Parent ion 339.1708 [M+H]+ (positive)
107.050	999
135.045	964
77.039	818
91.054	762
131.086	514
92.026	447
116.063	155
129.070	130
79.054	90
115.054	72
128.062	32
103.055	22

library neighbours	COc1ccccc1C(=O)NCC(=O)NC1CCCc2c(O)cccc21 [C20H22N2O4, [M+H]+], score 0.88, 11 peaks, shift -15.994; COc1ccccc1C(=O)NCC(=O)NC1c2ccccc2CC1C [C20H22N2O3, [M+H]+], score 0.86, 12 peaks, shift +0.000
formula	C20H22N2O3
precursor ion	C20H23N2O3+
groups	amide, methoxy, benzene ring
smiles	COc1cccc(C(=O)NCC(=O)NC2(C)Cc3ccccc3C2)c1
name	2-[(3-methoxyphenyl)formamido]-N-(2-methyl-2,3-dihydro-1H-inden-2-yl)acetamide
instrument	Bruker timsTOF Pro 2
collision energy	60 eV
ccs	189.4
